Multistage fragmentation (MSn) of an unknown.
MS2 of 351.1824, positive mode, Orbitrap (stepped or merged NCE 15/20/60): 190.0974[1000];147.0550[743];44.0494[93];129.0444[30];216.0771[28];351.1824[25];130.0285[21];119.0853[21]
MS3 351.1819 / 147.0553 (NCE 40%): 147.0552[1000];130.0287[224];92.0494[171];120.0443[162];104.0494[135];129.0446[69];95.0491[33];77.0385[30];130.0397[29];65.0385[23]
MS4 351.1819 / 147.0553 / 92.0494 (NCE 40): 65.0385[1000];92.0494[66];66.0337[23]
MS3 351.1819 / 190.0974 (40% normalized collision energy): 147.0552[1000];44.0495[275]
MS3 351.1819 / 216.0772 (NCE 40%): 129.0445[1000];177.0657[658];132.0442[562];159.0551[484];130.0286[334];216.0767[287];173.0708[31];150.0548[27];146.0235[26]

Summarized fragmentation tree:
C20H23N4O2+, minus C12H16N2O gives C8H7N2O+, minus C2HNO gives C6H6N+
C20H23N4O2+, minus C10H11NO gives C10H12N3O+
C20H23N4O2+, minus C9H13N gives C11H10N3O2+
adduct: [M+H]+
formula: C20H22N4O2
smiles: Cc1cccc(CCNC(=O)N(C)Cc2nc3ccccc3c(=O)[nH]2)c1
